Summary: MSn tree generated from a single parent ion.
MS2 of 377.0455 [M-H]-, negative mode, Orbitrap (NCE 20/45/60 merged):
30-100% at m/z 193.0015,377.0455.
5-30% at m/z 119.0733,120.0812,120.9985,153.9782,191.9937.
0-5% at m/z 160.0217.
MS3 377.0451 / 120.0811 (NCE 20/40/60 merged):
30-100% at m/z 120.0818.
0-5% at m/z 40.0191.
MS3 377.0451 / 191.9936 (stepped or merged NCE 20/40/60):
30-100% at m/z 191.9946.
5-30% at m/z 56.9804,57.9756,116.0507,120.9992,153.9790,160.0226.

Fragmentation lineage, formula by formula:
C17H17N2O2S3-, minus C9H7NO2S3 gives C8H10N-
C17H17N2O2S3-, minus C8H11NO2S gives C9H6NS2-
Formula	C17H18N2O2S3
Smiles	c1c(-c2nc(C)cs2)sc(C)c1S(=O)(=O)Nc1cc(C)cc(C)c1
Name	N-(3,5-dimethylphenyl)-2-methyl-5-(4-methyl-1,3-thiazol-2-yl)thiophene-3-sulfonamide
